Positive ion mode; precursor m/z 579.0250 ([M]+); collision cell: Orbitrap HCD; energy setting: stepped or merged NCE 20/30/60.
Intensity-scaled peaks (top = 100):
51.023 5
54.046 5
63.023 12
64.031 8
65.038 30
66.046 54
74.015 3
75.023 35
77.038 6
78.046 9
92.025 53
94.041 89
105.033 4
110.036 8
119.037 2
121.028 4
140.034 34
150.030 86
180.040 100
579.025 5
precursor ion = C20H15N6O11S2+
fragments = 140.034 C6H6NO3+, 121.028 C7H5O2+, 105.033 C7H5O+, 78.046 C6H6+, 77.038 C6H5+, 75.023 C6H3+, 74.015 C6H2+
diagnostic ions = 77.038 = phenyl
formula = C20H15N6O11S2+
groups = methoxy, nitro, sulfonic acid, benzene ring
smiles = COc1cc([N+](=O)[O-])ccc1-[n+]1nc(-c2ccc(S(=O)(=O)O)cc2S(=O)(=O)O)nn1-c1ccc([N+](=O)[O-])cc1
name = WST-8
